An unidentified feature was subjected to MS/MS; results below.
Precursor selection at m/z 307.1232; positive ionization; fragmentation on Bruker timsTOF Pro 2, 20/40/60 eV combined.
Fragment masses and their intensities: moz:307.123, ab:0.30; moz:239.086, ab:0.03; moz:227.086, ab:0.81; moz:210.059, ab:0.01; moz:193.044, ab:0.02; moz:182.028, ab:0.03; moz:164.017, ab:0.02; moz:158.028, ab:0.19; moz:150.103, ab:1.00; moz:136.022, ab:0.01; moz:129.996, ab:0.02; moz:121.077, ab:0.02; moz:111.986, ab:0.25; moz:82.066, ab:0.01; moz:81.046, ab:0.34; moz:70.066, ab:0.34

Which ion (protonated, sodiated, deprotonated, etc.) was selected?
[M+H]+
Assigned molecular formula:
C14H18N4O2S
Identify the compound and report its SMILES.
O=C(OCC)c1csc(C2CCCN2Cc2ncc[nH]2)n1
